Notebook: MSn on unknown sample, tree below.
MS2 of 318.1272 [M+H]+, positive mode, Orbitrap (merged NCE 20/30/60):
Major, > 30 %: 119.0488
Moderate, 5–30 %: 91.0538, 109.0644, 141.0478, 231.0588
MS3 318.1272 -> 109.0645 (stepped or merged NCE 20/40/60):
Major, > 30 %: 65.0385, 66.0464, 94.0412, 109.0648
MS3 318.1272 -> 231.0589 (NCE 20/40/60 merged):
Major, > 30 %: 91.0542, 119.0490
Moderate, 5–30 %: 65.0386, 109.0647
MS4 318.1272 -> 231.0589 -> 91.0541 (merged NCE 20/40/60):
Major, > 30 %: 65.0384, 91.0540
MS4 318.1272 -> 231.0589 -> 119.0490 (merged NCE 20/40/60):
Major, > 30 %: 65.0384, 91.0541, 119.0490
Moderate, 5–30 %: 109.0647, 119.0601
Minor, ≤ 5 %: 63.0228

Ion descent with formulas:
C16H20N3O2S+ -(C4H9NO)-> C12H11N2OS+ -(C5H4N2OS)-> C7H7+
C16H20N3O2S+ -(C4H9NO)-> C12H11N2OS+ -(C4H4N2S)-> C8H7O+
- Provide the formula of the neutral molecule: C16H19N3O2S
- Annotation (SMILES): Cc1cccc(C(=O)Nc2ncc(CN3CCOCC3)s2)c1
